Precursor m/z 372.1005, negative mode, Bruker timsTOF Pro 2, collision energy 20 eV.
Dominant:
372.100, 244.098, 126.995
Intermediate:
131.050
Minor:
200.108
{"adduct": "[M-H]-", "neutral_mass": "373.1081", "formula": "C20H20ClNO4", "fragments": "244.098 C14H14NO3-; 131.050 C9H7O-; 126.995 C6H4ClO-", "smiles": "OC(=O)c1ccccc1CCC(=O)N1CCC(Oc2ccccc2Cl)C1"}
